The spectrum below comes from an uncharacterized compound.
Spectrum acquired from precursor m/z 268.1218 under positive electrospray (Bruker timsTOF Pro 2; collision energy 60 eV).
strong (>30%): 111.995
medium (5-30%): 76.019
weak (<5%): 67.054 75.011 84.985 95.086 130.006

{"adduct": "[M+H]+", "formula": "C13H18ClN3O", "smiles": "NCC(NC(=O)c1ccc(Cl)cn1)C1CCCC1"}
